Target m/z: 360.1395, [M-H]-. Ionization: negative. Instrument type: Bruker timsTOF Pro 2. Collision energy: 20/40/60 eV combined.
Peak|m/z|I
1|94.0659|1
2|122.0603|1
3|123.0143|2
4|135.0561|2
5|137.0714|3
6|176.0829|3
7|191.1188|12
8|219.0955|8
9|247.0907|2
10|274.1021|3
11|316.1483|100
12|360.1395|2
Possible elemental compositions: C18H23N3O3S (+2.1 ppm), C16H25F2N3S2 (+2.7 ppm), C20H21F2NO3 (-6.0 ppm), C20H24ClNO3 (+6.4 ppm), C12H23ClF3N5O2 (-6.8 ppm); 78 CHNOPSFCl formulas within 10 ppm. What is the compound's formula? C18H23N3O3S. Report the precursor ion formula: C18H22N3O3S-. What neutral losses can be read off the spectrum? CO2 (carbon dioxide) to 316.1483. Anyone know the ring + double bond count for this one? 9. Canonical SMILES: CC(C)c1noc(C23CCCC2CN(Cc2ccsc2C(=O)O)C3)n1.
